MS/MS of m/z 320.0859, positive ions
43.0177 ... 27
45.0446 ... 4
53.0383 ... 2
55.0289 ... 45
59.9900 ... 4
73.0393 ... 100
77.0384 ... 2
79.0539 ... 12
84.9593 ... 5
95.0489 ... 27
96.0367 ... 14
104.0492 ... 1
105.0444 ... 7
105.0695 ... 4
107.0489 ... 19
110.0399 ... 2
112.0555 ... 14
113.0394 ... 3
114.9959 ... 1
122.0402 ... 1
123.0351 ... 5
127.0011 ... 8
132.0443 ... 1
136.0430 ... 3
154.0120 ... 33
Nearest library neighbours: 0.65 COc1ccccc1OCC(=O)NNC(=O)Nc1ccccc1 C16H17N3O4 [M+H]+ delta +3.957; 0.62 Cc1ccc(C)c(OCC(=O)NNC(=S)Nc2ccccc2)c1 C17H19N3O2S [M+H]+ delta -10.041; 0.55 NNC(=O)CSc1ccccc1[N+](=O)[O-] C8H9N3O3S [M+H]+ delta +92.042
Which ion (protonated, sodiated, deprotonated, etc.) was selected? [M+H]+
Molecular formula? C15H14FN3O2S
Which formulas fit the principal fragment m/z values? 154.0120 C7H5FNS+, 73.0393 C2H5N2O+, 55.0289 C2H3N2+
Annotated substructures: amide; aniline nitrogen; benzene ring; aryl fluoride
Best-matching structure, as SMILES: O=C(COc1ccccc1)NNC(=S)Nc1ccc(F)cc1
Instrument: Orbitrap ID-X
CE: 60% (normalized)
